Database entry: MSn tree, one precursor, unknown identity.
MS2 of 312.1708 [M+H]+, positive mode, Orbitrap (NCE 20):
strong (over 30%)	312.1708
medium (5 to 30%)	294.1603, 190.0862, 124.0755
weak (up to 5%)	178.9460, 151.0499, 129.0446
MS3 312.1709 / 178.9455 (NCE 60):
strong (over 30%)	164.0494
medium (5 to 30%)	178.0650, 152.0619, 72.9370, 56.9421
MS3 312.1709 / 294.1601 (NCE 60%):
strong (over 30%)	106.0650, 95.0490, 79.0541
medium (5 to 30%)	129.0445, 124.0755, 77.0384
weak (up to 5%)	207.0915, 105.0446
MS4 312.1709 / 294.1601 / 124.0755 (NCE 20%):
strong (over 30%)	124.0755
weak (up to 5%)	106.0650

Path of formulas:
C18H22N3O2+, minus H2O gives C18H20N3O+
FORMULA	C18H21N3O2
SMILES	Cc1cc(C)nc(NC(=O)c2ccc(C(=O)NC(C)C)cc2)c1
